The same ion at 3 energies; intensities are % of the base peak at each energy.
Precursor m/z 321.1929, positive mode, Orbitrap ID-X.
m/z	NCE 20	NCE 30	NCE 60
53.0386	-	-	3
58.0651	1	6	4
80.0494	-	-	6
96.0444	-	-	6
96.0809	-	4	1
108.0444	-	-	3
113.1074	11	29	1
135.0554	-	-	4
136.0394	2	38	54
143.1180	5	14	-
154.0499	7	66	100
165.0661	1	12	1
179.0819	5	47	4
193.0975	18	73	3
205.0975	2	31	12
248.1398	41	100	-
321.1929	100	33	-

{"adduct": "[M+H]+", "fragments": "248.1398 C13H18N3O2+, 205.0975 C11H13N2O2+, 193.0975 C10H13N2O2+, 179.0819 C9H11N2O2+, 165.0661 C8H9N2O2+, 143.1180 C7H15N2O+, 136.0394 C7H6NO2+, 113.1074 C6H13N2+", "formula": "C16H24N4O3", "smiles": "Cn1cccc(C(=O)N2CCCN(CC(=O)NCC)CC2)c1=O"}
